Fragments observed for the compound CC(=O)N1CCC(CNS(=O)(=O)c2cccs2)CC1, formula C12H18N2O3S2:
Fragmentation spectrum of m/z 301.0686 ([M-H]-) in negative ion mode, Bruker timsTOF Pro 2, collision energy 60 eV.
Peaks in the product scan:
82.9965:100[C4H3S-] 77.9660:14[NO2S-] 146.9581:10[C4H3O2S2-] 161.9684:4[C4H4NO2S2-] 63.9629:4[O2S-] 96.9979:3
